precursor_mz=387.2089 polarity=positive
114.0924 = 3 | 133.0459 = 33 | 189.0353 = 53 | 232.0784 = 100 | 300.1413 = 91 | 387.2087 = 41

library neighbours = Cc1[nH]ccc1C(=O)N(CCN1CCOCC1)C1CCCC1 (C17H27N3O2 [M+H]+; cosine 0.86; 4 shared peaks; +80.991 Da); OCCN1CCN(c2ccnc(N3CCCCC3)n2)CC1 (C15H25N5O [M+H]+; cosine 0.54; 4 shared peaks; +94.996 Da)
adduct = [M+H]+
formula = C22H27FN2O3
fragments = 300.1413 C18H19FNO2+, 232.0784 C13H11FNO2+, 189.0353 C11H6FO2+
smiles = O=C(c1ccc(-c2ccc(F)cc2)o1)N(CCN1CCOCC1)C1CCCC1
instrument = Bruker timsTOF Pro 2
collision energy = 20/40/60 eV combined
ccs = 196.1
